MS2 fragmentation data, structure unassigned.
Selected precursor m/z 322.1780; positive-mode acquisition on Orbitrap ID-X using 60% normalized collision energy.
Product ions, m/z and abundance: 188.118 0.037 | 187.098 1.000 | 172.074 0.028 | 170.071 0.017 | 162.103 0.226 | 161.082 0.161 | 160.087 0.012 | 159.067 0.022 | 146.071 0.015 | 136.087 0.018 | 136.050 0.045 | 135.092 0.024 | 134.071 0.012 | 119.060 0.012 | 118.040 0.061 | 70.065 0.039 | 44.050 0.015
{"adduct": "[M+H]+", "formula": "C17H19N7", "smiles": "c1nc2c(c(N3CCN(c4ncnc5[nH]ccc45)CC3)n1)CCC2"}
